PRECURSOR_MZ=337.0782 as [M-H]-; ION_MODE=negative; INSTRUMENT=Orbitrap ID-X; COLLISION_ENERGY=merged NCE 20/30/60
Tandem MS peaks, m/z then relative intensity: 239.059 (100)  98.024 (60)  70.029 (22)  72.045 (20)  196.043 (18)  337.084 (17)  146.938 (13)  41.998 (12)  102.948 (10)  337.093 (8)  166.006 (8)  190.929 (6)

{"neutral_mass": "338.0856", "precursor_ion": "C16H18ClN2O2S-", "fragments": "239.059 C11H12ClN2O2-, 196.043 C9H10NO2S-, 98.024 C4H4NO2-, 72.045 C3H6NO-, 70.029 C3H4NO-", "diagnostic_ions": "41.998 = cyanate", "formula": "C16H19ClN2O2S", "rdbe": "8", "groups": "alcohol; urea; benzene ring; thiophene; aryl chloride", "smiles": "N(CC(C)(O)Cc1ccsc1)C(=O)NCc1ccc(Cl)cc1"}
